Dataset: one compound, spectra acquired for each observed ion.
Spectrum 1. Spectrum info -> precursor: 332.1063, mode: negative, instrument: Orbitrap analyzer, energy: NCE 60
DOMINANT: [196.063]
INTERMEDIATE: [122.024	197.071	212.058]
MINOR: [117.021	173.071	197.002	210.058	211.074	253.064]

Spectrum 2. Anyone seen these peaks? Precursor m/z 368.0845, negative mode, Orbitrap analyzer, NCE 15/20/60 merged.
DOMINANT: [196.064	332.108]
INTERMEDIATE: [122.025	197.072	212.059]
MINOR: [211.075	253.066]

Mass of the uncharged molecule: 333.1136 from 332.1063 as [M-H]-, 333.1151 from 368.0845 as [M+Cl]-.
Q: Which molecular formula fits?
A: C16H19N3O3S
Q: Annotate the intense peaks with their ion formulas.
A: from the [M+Cl]- precursor, 332.108 C16H18N3O3S-, 253.066 C11H13N2O3S-, 197.072 C12H9N2O-
Q: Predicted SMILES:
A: CC(C)(C)NS(=O)(=O)c1ccc(NC(=O)c2ccncc2)cc1
